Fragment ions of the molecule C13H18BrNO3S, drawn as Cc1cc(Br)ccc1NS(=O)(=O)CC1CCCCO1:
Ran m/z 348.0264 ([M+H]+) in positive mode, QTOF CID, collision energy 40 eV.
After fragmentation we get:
strong (>30%): 184.9839 [C7H8BrN+]
medium (5-30%): 197.9917 183.9759 [C7H7BrN+] 106.0656 [C7H8N+] 81.0698 [C6H9+] 79.0541 [C6H7+]
Collision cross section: 168.2
